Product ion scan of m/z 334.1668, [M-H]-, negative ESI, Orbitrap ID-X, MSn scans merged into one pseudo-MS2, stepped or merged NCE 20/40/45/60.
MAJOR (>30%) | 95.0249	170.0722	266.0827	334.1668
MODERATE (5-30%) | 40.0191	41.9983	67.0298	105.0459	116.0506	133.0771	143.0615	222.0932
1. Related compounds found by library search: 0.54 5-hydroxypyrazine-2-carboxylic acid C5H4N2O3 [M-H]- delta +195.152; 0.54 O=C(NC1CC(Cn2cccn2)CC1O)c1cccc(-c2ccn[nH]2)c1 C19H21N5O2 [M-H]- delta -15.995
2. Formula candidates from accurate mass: C19H21N5O (-1.6 ppm), C14H21F4N5 (+2.3 ppm), C16H27F2NO2S (+3.0 ppm); 12 CHNOPSFCl formulas within 5 ppm
3. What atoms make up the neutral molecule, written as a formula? C19H21N5O
4. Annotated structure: OC(c1ncc[nH]1)C1CCN(c2cnc(-c3ccccc3)cn2)CC1
